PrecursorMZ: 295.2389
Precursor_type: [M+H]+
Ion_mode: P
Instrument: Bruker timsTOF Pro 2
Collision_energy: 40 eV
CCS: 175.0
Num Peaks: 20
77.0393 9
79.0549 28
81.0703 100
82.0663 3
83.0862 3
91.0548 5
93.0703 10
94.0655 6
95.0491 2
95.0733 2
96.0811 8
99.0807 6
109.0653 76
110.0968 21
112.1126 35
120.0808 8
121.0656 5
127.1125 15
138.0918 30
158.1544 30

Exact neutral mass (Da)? 294.2307. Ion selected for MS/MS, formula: C17H31N2O2+. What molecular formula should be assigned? C17H30N2O2. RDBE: 4. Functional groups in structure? amide, secondary amine, piperidine. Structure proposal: C(=O)(C1CC12CCNCC2)N(C)C1CC(OCC)C1(C)C.
